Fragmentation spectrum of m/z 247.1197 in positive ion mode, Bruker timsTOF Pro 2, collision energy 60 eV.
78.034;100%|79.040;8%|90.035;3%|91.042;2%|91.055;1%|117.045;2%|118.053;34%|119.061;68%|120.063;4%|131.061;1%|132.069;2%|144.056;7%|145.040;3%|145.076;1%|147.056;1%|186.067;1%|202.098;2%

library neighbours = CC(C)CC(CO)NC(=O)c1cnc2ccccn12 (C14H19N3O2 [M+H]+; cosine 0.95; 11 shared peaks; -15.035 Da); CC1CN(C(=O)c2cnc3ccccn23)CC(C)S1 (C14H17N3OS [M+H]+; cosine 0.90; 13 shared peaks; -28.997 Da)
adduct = [M+H]+
formula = C12H14N4O2
fragments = 145.040 C8H5N2O+, 144.056 C8H6N3+, 119.061 C7H7N2+, 118.053 C7H6N2+
rdbe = 8
smiles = CCC(NC(=O)c1cnc2ccccn12)C(N)=O
